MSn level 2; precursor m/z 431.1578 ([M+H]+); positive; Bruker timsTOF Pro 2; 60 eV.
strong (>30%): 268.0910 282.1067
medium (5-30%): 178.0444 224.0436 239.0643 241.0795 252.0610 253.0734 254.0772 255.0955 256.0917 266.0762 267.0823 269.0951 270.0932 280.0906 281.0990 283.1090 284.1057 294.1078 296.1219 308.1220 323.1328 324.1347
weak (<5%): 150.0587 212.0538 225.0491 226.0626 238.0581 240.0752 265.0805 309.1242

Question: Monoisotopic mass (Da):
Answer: 430.1497
Question: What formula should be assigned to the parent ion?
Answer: C21H27N4O2S2+
Question: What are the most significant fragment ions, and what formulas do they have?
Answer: 323.1328 C18H19N4S+; 308.1220 C18H18N3S+; 282.1067 C16H16N3S+; 280.0906 C16H14N3S+; 268.0910 C15H14N3S+; 266.0762 C15H12N3S+; 256.0917 C14H14N3S+; 239.0643 C14H11N2S+
Question: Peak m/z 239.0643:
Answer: C14H11N2S+
Question: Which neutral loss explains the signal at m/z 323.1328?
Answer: C3H8O2S
Question: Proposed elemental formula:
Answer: C21H26N4O2S2
Question: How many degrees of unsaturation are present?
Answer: 11
Question: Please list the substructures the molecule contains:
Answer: sulfone, tertiary amine, benzene ring, piperazine, thiophene, pyrimidine
Question: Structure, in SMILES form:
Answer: Cc1ccc(-c2csc3ncnc(N4CCN(CCS(C)(=O)=O)CC4)c23)cc1C
Question: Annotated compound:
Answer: 1-[5-(3,4-dimethylphenyl)thieno[2,3-d]pyrimidin-4-yl]-4-(2-methanesulfonylethyl)piperazine
